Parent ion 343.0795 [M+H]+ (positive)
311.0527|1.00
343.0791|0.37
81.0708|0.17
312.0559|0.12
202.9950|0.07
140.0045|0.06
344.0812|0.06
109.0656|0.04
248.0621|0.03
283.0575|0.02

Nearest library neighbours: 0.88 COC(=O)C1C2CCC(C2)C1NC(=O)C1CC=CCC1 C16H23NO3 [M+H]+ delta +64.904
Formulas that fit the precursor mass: C11H16F6O3S (-0.6 ppm), C11H19FN2O5S2 (+0.8 ppm), C14H15F5O2S (+2.7 ppm), C14H18N2O4S2 (+4.2 ppm), C10H12FN8O3P (-9.3 ppm); 109 CHNOPSFCl formulas within 10 ppm
What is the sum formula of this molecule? C14H18N2O4S2
Q: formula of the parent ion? C14H19N2O4S2+
Give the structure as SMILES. COC1CCCC(c2nc(-c3ccsc3S(C)(=O)=O)no2)C1
Instrument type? Bruker timsTOF Pro 2
Which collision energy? 20 eV
